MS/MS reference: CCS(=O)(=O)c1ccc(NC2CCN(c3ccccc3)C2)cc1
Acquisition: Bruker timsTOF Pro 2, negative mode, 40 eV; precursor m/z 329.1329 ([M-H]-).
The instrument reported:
strong (>30%): 208.101 236.132 252.127
medium (5-30%): 91.042 106.066 107.037 146.061 155.004 184.044 207.092 223.089
weak (<5%): 102.035 118.029 300.093
CCS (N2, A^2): 186.0
